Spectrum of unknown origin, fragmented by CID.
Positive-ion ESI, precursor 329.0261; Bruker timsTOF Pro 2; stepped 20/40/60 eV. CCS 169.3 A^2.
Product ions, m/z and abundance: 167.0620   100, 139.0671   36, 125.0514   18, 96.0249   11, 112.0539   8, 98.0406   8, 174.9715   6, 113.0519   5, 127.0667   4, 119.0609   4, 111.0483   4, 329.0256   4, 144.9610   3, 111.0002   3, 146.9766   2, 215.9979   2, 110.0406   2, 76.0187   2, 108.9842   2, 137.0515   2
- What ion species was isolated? [M+H]+
- Exact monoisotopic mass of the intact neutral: 328.0182
- Precursor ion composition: C14H12Cl2FN2O2+
- Which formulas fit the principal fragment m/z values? 139.0671 C7H8FN2+; 125.0514 C6H6FN2+; 96.0249 C5H3FN+
- Assign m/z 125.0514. C6H6FN2+
- Which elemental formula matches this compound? C14H11Cl2FN2O2
- Unsaturation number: 9
- Which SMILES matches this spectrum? CN(C(=O)COc1ccc(Cl)cc1Cl)c1ncccc1F
